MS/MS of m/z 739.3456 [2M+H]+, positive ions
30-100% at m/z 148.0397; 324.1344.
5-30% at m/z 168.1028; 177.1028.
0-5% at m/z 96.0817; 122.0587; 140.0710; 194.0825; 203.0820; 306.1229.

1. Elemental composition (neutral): C20H23N3O4
2. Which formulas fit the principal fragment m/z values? 324.1344 C18H18N3O3+; 177.1028 C10H13N2O+; 148.0397 C8H6NO2+
3. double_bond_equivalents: 11
4. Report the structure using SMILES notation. C1CCN(c2cccc(NC(=O)c3[nH]c(C)c(C(=O)OCC)c3C)c2)C1=O
5. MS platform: Bruker timsTOF Pro 2
6. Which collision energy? 60 eV
7. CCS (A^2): 265.5
